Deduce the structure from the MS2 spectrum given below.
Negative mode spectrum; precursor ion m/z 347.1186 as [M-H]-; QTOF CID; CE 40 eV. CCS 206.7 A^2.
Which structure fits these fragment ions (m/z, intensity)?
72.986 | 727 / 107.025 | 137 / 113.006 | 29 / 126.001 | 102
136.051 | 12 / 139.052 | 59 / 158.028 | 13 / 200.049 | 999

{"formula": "C16H20N4O3S", "name": "methyl 4-[5-({[(4-methylphenyl)methyl]carbamoyl}amino)-1,3,4-thiadiazol-2-yl]butanoate", "smiles": "COC(=O)CCCc1nnc(NC(=O)NCc2ccc(C)cc2)s1"}
